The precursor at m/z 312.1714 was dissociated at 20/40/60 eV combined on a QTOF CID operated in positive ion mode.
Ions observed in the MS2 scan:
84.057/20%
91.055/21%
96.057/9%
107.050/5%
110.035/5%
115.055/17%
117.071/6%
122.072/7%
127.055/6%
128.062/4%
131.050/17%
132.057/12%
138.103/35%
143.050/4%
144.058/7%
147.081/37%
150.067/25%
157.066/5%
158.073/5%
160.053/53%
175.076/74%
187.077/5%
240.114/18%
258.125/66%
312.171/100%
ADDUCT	[M+H]+
FORMULA	C18H21N3O2
SMILES	COc1ccccc1C1CC1C(=O)Nc1ccnn1C1CCC1
